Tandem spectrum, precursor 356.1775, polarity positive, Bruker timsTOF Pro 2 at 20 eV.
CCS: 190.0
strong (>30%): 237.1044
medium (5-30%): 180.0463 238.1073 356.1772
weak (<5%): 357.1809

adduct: [M+H]+
neutral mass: 355.1696
formula: C20H22FN3O2
fragments: 237.1044 C12H14FN2O2+, 180.0463 C9H7FNO2+
smiles: CC(=O)Nc1cc(C(=O)NCC(C)N2CCc3ccccc32)ccc1F
